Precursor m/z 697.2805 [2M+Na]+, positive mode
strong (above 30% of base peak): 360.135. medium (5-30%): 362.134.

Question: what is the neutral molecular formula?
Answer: C16H23N3O3S
Question: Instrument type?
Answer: Bruker timsTOF Pro 2
Question: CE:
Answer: 20/40/60 eV combined
Question: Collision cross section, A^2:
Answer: 254.1
